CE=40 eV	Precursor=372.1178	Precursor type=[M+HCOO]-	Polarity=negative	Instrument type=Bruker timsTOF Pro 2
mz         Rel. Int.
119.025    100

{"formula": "C15H16F3N3O2", "precursor_ion": "C16H17F3N3O4-", "fragments": "119.025 C6H3N2O-", "groups": "amide; nitrile; pyridine; trifluoromethyl", "smiles": "N#Cc1ccc(OC2CCC(NC(=O)CC(F)(F)F)CC2)nc1"}
